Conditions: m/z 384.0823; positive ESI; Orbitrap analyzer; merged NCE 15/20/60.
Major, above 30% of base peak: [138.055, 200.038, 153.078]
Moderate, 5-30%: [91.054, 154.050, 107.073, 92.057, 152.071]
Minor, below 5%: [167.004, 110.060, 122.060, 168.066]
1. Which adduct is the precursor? [M+H]+
2. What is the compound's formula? C16H15F2N3O4S
3. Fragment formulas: 200.038 C8H10NO3S+, 167.004 C7H5NO2S+, 153.078 C8H11NO2+, 152.071 C8H10NO2+, 138.055 C7H8NO2+, 122.060 C7H8NO+, 110.060 C6H8NO+, 107.073 C7H9N+
4. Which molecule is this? pantoprazole
5. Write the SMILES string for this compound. c1(OC(F)F)ccc2nc([S+]([O-])Cc3nccc(OC)c3OC)[nH]c2c1
